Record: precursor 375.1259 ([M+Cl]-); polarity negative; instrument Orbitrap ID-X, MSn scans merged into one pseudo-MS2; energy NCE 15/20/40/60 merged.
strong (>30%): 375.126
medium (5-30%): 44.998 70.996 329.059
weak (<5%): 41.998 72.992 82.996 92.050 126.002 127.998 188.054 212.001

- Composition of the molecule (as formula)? C15H24N4O3S
- Main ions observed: 126.002 C5H4NOS-; 92.050 C6H6N-; 41.998 CNO-
- Output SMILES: CN(C)S(=O)(=O)N1CCC(CNC(=O)Nc2ccccc2)CC1
